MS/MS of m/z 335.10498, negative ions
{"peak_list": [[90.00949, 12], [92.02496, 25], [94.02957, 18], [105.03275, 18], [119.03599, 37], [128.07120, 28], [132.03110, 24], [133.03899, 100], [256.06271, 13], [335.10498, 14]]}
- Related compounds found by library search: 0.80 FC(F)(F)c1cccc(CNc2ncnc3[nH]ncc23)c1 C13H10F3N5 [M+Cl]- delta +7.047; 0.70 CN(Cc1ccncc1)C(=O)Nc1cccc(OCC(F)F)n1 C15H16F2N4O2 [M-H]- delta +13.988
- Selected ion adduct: [M-H]-
- Possible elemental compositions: C14H19F3N2O2S (+1.0 ppm), C13H18F2N2O6 (-3.1 ppm), C9H20ClF3N6S (+3.5 ppm), C17H13FN6O (-3.7 ppm); 39 CHNOPSFCl formulas within 5 ppm
- Elemental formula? C17H13FN6O
- Precursor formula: C17H12FN6O-
- Peak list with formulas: 133.03899 C5H3N5-, 132.03110 C5H2N5-, 119.03599 C5H3N4-
- Substructures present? benzene ring; pyridine; pyrazole; pyrimidine; aryl fluoride
- What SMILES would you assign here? Fc1cc(CNc2ncnc3[nH]ncc23)ccc1Oc1cccnc1
- MS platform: Orbitrap ID-X
- Collision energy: 45% (normalized)
